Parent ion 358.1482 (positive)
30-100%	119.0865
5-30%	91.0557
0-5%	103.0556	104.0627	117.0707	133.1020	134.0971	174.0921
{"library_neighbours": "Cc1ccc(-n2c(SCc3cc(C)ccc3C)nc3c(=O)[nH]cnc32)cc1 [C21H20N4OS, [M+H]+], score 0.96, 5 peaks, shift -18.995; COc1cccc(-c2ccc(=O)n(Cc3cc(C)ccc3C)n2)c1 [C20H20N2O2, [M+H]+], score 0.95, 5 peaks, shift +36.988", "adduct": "[M+H]+", "candidate_formulas": "C12H25ClFN5O2S (+2.2 ppm), C14H22F3NO6 (+2.8 ppm), C17H22ClF2N3O (-2.9 ppm), C20H23NO3S (+3.0 ppm), C14H23ClF3N3O2 (-6.1 ppm); 65 CHNOPSFCl formulas within 10 ppm", "formula": "C20H23NO3S", "fragments": "134.0971 C9H12N+; 119.0865 C9H11+; 117.0707 C9H9+; 91.0557 C7H7+", "rdbe": "10", "smiles": "Cc1ccc(C)c(CS(=O)(=O)CC(=O)N2CCc3ccccc3C2)c1", "name": "2-[(2,5-dimethylphenyl)methanesulfonyl]-1-(1,2,3,4-tetrahydroisoquinolin-2-yl)ethan-1-one", "instrument": "Bruker timsTOF Pro 2", "collision_energy": "40 eV", "ccs": "177.4"}
